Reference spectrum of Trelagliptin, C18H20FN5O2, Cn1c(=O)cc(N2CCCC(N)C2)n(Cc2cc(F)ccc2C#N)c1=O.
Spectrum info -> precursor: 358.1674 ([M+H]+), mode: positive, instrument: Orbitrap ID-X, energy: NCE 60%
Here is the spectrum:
n	Peak m/z	intensity [%]
1	56.0493	7
2	82.0648	12
3	84.0805	28
4	107.0289	10
5	134.0399	37
6	152.0503	100
7	194.0924	8
8	206.0923	9
